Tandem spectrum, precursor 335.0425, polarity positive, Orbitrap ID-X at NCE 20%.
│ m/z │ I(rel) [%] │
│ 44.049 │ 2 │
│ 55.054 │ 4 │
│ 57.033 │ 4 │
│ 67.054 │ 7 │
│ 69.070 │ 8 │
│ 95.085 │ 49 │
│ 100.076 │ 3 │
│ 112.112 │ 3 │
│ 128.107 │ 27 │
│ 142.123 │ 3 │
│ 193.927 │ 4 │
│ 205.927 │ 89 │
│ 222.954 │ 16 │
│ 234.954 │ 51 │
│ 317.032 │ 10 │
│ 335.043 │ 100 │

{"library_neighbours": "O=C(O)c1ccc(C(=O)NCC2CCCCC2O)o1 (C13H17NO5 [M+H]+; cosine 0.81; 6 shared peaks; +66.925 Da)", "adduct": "[M+H]+", "formula": "C12H19BrN2O2S", "fragments": "234.954 C6H8BrN2OS+; 222.954 C5H8BrN2OS+; 205.927 C5H5BrNOS+; 128.107 C7H14NO+; 95.085 C7H11+", "smiles": "COc1nsc(CNCC(CO)CC2CC2)c1Br"}
